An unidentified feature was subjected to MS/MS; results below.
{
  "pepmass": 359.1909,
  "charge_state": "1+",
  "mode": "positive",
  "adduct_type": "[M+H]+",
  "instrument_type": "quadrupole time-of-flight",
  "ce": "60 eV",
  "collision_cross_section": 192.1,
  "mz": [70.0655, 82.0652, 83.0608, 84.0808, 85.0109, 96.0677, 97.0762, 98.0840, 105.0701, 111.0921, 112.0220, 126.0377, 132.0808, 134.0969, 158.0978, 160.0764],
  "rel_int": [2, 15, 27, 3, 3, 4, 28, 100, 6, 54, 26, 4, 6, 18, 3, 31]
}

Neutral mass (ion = [M+H]+): 359.1909 - 1.0073 = 358.1836 Da.
Entry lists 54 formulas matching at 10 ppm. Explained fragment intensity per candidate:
C16H27FN4O2S -0.7 ppm, 99%
C17H31N2O2PS -2.1 ppm, 96%
C19H26N4OS +2.5 ppm, 96%
C9H24F2N10OS +3.6 ppm, 91%
C16H24F2N4O3 +5.5 ppm, 89%
Parsimony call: C19H26N4OS (+2.5 ppm, RDBE 9) beats C16H27FN4O2S, which covers the fragments equally but needs more heteroatom kinds.
Can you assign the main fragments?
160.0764 C10H10NO+, loss of C9H17N3S
134.0969 C9H12N+, loss of C10H15N3OS
132.0808 C9H10N+, loss of C10H17N3OS
112.0220 C5H6NS+, loss of C14H21N3O
111.0921 C6H11N2+, loss of C13H16N2OS
98.0840 C5H10N2+, loss of C14H17N2OS
97.0762 C5H9N2+, loss of C14H18N2OS
83.0608 C4H7N2+, loss of C15H20N2OS
82.0652 C5H8N+, loss of C14H19N3OS
The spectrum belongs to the C19H26N4OS compound N(C(=O)CN1CCN(Cc2ncc(C)s2)CC1)c1cccc(C)c1C.
